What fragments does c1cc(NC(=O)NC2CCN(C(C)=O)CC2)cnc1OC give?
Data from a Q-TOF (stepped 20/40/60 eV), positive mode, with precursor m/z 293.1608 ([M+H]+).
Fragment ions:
strong [over 30%]: 110.048 [C5H6N2O+] 125.072 [C6H9N2O+] 151.051 [C7H7N2O2+] 293.162 [C14H21N4O3+]
medium [5 to 30%]: 84.082 [C5H10N+] 108.033 [C5H4N2O+] 119.025 [C6H3N2O+] 126.092 [C7H12NO+] 127.088 [C6H11N2O+] 136.028 [C6H4N2O2+] 143.119 [C7H15N2O+] 169.098 [C8H13N2O2+]
weak [up to 5%]: 80.038 [C4H4N2+] 82.054 [C4H6N2+] 91.030 [C5H3N2+] 93.046 [C5H5N2+]
Collision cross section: 170.4
